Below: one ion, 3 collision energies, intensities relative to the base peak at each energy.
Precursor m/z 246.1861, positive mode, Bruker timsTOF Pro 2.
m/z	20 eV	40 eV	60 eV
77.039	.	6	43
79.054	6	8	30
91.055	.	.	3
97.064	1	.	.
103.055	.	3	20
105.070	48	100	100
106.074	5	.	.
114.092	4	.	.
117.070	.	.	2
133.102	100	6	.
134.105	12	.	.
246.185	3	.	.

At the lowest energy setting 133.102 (C10H13+) is the base peak; at the highest, 105.070 (C8H9+) is.
adduct	[M+H]+
formula	C16H23NO
smiles	CCC(NC1C=CC(CO)C1)c1ccc(C)cc1
name	[(1R,4S)-4-{[1-(4-methylphenyl)propyl]amino}cyclopent-2-en-1-yl]methanol
